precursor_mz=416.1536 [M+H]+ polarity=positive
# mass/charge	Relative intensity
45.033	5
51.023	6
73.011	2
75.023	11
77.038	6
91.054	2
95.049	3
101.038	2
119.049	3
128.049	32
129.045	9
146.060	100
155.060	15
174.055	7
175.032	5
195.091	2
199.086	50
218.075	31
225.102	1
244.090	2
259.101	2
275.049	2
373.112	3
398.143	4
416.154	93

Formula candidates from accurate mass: C21H23FN3O3P (+0.5 ppm), C23H21N5OS (-0.9 ppm), C17H26ClF4N3S (-2.1 ppm), C16H23F5N3O2P (+3.7 ppm), C11H25ClF3N5O6 (+4.3 ppm); 79 CHNOPSFCl formulas within 5 ppm. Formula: C23H21N5OS. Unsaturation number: 16. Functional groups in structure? amide; benzene ring; pyridine; piperazine; thiazole. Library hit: 2-{4-[5-(4-METHYL-1,3-THIAZOL-2-YL)PYRIDIN-2-YL]PIPERAZINE-1-CARBONYL}QUINOLINE. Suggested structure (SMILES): Cc1csc(-c2ccc(N3CCN(C(=O)c4ccc5ccccc5n4)CC3)nc2)n1. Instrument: Orbitrap ID-X, MSn scans merged into one pseudo-MS2. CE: NCE 20/40/45/60 merged.
